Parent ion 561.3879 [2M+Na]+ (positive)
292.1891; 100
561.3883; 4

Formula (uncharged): C15H27NO3
Assign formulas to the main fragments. 292.1891 C15H27NNaO3+
Instrument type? Bruker timsTOF Pro 2
Which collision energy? stepped 20/40/60 eV
Collision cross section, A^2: 247.3
